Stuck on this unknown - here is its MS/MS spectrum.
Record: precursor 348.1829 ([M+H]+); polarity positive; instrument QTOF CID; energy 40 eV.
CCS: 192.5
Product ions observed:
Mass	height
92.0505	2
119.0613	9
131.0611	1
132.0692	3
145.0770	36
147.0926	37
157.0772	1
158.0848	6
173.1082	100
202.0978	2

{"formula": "C20H21N5O", "smiles": "CCn1c(C(C)NCC(=O)Nc2ccc(C#N)cc2)nc2ccccc21", "name": "N-(4-cyanophenyl)-2-{[1-(1-ethyl-1H-1,3-benzodiazol-2-yl)ethyl]amino}acetamide"}
